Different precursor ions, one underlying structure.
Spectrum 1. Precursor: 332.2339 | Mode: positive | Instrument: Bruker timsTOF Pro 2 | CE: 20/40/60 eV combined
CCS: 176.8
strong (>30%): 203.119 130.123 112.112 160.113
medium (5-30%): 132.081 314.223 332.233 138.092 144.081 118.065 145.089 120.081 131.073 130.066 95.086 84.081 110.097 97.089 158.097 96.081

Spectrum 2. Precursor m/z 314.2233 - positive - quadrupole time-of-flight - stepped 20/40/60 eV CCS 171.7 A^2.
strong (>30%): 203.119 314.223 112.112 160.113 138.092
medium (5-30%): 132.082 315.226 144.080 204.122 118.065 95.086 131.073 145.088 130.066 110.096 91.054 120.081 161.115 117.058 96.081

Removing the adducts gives 331.2266 from 332.2339 as [M+H]+, 331.2266 from 314.2233 as [M+H-H2O]+.
FORMULA: C19H29N3O2
FRAGMENTS: from the [M+H-H2O]+ precursor, 203.119 C12H15N2O+, 160.113 C11H14N+, 138.092 C8H12NO+, 132.082 C9H10N+, 112.112 C7H14N+
SMILES: CN1CCC(CNC(=O)N2CCCC2C(C)(C)O)c2ccccc21
